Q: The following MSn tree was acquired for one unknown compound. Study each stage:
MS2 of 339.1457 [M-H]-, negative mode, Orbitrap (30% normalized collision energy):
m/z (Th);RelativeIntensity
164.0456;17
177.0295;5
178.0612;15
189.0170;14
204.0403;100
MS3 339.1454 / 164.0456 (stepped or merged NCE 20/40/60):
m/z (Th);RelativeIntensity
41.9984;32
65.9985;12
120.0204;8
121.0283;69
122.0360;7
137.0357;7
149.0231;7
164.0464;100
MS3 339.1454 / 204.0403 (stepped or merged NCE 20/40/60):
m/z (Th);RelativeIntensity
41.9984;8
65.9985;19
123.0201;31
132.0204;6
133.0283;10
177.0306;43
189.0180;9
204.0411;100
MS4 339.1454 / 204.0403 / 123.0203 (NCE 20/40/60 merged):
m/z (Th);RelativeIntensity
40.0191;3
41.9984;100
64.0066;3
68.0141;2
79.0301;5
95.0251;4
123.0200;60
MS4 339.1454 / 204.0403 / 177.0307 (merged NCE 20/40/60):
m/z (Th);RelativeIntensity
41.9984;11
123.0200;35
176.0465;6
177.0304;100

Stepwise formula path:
C18H19N4O3-, minus C11H13NO gives C7H6N3O2-
C18H19N4O3-, minus C9H13N gives C9H6N3O3-, minus CHN gives C8H5N2O3-
{"formula": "C18H20N4O3", "name": "2-{3,6-DIMETHYL-4-OXO-4H,5H-[1,2]OXAZOLO[5,4-D]PYRIMIDIN-5-YL}-N-(2,4,6-TRIMETHYLPHENYL)ACETAMIDE", "smiles": "Cc1cc(C)c(NC(=O)Cn2c(C)nc3onc(C)c3c2=O)c(C)c1"}
